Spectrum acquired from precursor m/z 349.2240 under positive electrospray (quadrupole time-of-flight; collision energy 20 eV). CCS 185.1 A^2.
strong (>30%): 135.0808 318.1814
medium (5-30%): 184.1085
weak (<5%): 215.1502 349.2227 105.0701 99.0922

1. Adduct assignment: [M+H]+
2. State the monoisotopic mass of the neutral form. 348.2161
3. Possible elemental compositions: C18H28N4O3 (+1.7 ppm), C13H29ClN8O (+4.1 ppm), C17H32O7 (+5.5 ppm), C16H27F3N4O (+8.7 ppm), C15H29F5N2O (-9.4 ppm); 22 CHNOPSFCl formulas within 10 ppm
4. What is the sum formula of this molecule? C18H28N4O3
5. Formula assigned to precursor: C18H29N4O3+
6. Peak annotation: 318.1814 C17H24N3O3+, 215.1502 C9H19N4O2+, 184.1085 C8H14N3O2+, 135.0808 C9H11O+
7. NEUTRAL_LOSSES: CH5N (methylamine) to 318.1814
8. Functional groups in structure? amide; imide; methoxy; tertiary amine; urea; benzene ring; piperazine
9. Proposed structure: CNC(=O)NC(=O)CCN1CCN(C(C)c2ccccc2OC)CC1
